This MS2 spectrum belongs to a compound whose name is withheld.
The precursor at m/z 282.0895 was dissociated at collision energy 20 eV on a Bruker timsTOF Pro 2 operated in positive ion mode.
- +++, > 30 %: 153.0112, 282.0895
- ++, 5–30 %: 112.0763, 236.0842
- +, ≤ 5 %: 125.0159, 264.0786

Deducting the [M+H]+ adduct from the precursor gives 282.0895 - 1.0073 = 281.0822 Da.
formula_candidates=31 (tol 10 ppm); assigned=C14H16ClNO3; error=+1.3 ppm; rdbe=7
Main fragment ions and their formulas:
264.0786 C14H15ClNO2+, loss of water (H2O)
236.0842 C13H15ClNO+, loss of formic acid (or H2O + CO) (CH2O2)
153.0112 C8H6ClO+, loss of C6H11NO2
112.0763 C6H10NO+, loss of C8H7ClO2
Substructures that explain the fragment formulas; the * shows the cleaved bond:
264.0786 *C(=O)C1CCN(C(=O)c2cc(C)cc(Cl)c2)CC1
236.0842 *C1CCN(C(=O)c2cc(C)cc(Cl)c2)CC1
153.0112 *C(=O)c1cc(C)cc(Cl)c1
In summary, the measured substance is Cc1cc(Cl)cc(C(=O)N2CCC(C(=O)O)CC2)c1, of composition C14H16ClNO3.
